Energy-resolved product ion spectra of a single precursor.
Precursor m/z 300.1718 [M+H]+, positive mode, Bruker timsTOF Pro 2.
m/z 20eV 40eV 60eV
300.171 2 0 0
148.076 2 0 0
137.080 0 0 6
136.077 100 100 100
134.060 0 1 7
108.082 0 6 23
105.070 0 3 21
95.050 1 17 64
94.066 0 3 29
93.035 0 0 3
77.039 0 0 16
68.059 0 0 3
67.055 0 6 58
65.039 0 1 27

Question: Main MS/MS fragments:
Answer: 136.077 C8H10NO+, 108.082 C7H10N+, 105.070 C8H9+, 95.050 C6H7O+, 94.066 C6H8N+, 77.039 C6H5+, 67.055 C5H7+, 65.039 C5H5+
Question: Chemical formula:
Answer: C17H21N3O2
Question: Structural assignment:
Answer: Cc1nc2c(o1)CCCC2NCc1ccc(CC(N)=O)cc1
